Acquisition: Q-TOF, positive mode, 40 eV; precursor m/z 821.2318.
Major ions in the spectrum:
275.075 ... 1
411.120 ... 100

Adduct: [2M+H]+
Formula: C17H14F4N6O2
Rdbe: 12
